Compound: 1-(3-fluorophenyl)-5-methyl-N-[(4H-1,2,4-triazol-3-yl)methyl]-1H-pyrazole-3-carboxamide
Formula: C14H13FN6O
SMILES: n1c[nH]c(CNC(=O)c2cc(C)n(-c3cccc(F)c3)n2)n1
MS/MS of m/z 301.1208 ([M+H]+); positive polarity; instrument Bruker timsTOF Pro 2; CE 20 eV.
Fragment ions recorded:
82.040 / 3 C3H4N3+
202.078 / 28 C11H9FN3+
203.062 / 100 C11H8FN2O+
283.111 / 41 C14H12FN6+
301.121 / 43 C14H14FN6O+
Collision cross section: 175.3
